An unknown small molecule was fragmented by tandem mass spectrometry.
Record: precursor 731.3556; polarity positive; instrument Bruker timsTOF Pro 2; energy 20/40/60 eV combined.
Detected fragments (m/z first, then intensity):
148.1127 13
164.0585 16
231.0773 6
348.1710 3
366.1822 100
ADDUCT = [2M+H]+
FORMULA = C21H23N3O3
NAME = 7-{[2-oxo-1-(2,4,6-trimethylphenyl)pyrrolidin-3-yl]amino}-3,4-dihydro-2H-1,4-benzoxazin-3-one
SMILES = Cc1cc(C)c(N2CCC(Nc3ccc4c(c3)OCC(=O)N4)C2=O)c(C)c1
